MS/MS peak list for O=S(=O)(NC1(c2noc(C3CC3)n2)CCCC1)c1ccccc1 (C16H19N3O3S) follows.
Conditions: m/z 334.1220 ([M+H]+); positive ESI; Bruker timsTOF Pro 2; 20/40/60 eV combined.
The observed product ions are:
69.0347:2 77.0399:17 92.0506:2 109.0770:29 141.0011:9 158.0277:2 177.1028:100 224.0749:36
CCS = 173.9
